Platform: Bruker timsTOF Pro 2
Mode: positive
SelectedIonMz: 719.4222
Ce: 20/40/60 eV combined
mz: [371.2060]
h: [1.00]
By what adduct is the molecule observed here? [2M+Na]+
Mass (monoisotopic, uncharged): 348.2161
Give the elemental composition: C18H28N4O3
